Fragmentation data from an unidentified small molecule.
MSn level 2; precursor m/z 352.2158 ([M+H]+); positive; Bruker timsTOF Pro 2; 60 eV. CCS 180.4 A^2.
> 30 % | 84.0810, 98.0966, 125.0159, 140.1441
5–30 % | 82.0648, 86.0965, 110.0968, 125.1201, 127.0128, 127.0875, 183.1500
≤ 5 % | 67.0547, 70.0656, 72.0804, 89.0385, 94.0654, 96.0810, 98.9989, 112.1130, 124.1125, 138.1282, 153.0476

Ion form [M+H]+; neutral M computed as 352.2158 - 1.0073 = 351.2085.
Elemental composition C19H30ClN3O (+2.2 ppm, RDBE 6), picked from 25 formulas within 10 ppm.
Taking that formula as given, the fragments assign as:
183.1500 C10H19N2O+, loss of C9H12ClN
140.1441 C9H18N+, loss of C10H13ClN2O
125.1201 C8H15N+, loss of C11H16ClN2O
125.0159 C7H6Cl+, loss of C12H25N3O; chlorobenzyl
110.0968 C7H12N+, loss of C12H19ClN2O
98.0966 C6H12N+, loss of C13H19ClN2O
86.0965 C5H12N+, loss of C14H19ClN2O
84.0810 C5H10N+, loss of C14H21ClN2O; tetrahydropyridinium (piperidine type)
82.0648 C5H8N+, loss of C14H23ClN2O
Here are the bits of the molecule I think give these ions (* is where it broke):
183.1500 *C(=O)NC1CCN(CC(C)C)CC1
140.1441 *C1CCN(CC(C)C)CC1
125.0159 *Cc1cccc(Cl)c1
82.0648 *C1CCN(*)CC1
Name: 1-[1-(3-chlorophenyl)propan-2-yl]-3-[1-(2-methylpropyl)piperidin-4-yl]urea; Formula: C19H30ClN3O; SMILES: CC(C)CN1CCC(NC(=O)NC(C)Cc2cccc(Cl)c2)CC1
